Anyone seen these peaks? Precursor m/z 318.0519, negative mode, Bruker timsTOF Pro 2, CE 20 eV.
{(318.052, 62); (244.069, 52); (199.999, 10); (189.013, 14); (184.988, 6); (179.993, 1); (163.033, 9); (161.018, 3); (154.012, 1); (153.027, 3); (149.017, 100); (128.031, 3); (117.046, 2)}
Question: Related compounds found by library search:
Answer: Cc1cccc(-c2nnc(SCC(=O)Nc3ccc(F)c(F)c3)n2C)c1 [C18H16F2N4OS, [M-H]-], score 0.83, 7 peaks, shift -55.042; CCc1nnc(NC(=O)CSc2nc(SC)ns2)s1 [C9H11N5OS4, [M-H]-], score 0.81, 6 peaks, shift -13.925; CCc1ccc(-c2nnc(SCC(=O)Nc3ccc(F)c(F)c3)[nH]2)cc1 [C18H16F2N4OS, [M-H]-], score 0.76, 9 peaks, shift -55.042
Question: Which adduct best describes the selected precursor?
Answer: [M-H]-
Question: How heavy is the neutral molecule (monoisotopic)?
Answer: 319.0591
Question: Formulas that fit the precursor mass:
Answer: C15H11F2N3OS (+0.3 ppm), C11H18N3O2PS2 (+4.3 ppm), C15H14NO5P (-5.6 ppm), C17H9F4NO (-8.9 ppm); 75 CHNOPSFCl formulas within 10 ppm
Question: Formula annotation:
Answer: C15H11F2N3OS
Question: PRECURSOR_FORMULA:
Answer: C15H10F2N3OS-
Question: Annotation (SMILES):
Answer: O=C(CSc1ncc2ccccn12)Nc1ccc(F)c(F)c1
